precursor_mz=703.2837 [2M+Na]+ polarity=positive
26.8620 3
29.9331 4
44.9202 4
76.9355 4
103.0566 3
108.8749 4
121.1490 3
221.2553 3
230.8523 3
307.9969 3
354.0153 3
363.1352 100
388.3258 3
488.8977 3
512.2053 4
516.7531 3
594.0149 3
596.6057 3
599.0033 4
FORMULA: C16H24N2O4S
FRAGMENTS: 363.1352 C16H24N2NaO4S+
SMILES: O=C(NC1CCCC(C2CC2)C1)c1ccc(CNS(C)(=O)=O)o1
INSTRUMENT: Bruker timsTOF Pro 2
COLLISION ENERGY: 20/40/60 eV combined
CCS: 240.2
